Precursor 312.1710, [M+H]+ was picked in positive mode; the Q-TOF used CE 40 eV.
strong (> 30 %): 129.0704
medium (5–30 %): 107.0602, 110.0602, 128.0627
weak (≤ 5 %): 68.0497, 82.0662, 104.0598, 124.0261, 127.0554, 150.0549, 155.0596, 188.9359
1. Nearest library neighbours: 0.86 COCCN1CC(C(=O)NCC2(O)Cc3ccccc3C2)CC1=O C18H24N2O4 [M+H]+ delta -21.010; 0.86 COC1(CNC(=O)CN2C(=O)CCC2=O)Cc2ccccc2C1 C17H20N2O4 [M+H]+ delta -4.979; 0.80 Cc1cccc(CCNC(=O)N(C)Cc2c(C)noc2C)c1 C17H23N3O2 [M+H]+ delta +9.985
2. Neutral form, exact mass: 311.1634
3. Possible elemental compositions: C18H21N3O2 (+1.1 ppm), C15H22FN3O3 (-2.6 ppm), C15H25ClF3N (+3.1 ppm), C17H26ClNO2 (-4.8 ppm), C13H27FNO4P (-7.9 ppm); 26 CHNOPSFCl formulas within 10 ppm
4. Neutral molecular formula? C18H21N3O2
5. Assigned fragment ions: 129.0704 C10H9+; 128.0627 C10H8+; 110.0602 C6H8NO+; 107.0602 C6H7N2+; 68.0497 C4H6N+
6. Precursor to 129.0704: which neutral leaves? C8H13N3O2
7. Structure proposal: Cc1noc(C)c1CN(C)C(=O)NC1C2Cc3ccccc3C21
